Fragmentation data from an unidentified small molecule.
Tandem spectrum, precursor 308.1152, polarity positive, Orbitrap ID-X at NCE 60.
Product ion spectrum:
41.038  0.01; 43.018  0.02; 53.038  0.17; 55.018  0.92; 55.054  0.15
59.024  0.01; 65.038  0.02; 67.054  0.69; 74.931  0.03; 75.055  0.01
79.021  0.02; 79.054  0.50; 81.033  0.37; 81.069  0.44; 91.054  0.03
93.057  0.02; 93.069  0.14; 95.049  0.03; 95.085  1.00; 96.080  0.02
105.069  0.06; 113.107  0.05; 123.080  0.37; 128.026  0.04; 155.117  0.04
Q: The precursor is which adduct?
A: [M+H]+
Q: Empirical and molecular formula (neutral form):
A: C15H18ClN3O2
Q: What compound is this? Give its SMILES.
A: c1(Cl)ccc(NC(=O)NNC(=O)C2C3CCCCC32)cc1
